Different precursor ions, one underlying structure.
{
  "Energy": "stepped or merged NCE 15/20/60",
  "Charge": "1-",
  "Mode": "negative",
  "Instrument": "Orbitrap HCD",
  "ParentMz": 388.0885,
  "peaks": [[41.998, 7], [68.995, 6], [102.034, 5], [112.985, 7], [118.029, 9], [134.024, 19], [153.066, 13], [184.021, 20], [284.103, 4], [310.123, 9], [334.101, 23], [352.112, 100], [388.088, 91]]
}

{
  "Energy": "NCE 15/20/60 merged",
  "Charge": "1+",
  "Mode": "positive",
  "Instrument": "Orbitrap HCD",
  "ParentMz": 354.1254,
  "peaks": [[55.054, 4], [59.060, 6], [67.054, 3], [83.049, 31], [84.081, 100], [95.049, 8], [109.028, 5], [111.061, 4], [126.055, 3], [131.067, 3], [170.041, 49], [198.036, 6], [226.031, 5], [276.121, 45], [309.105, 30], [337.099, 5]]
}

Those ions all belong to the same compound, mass 353.1191 from 388.0885 as [M+Cl]-, 353.1181 from 354.1254 as [M+H]+.
1. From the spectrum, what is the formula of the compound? C16H17F2N3O4
2. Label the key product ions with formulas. from the [M+Cl]- precursor, 352.112 C16H16F2N3O4-; 334.101 C16H14F2N3O3-; 134.024 C7H4NO2-; 118.029 C7H4NO-; 41.998 CNO-
3. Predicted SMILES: NC(=O)C1(NC(=O)CN2C(=O)C(F)(F)Oc3ccccc32)CCCC1
